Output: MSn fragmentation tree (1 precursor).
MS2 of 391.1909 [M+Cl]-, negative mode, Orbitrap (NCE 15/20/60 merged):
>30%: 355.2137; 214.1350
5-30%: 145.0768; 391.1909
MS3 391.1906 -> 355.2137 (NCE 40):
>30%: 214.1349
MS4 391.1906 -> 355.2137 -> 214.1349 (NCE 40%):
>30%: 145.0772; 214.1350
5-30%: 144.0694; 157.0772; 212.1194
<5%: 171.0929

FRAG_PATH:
C20H28ClN4O2- -(ClH)-> C20H27N4O2- -(C7H11NO2)-> C13H16N3-
Formula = C20H28N4O2
Smiles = CCNC(=O)CCCC(=O)N1CCCC(c2nc3ccc(C)cc3[nH]2)C1
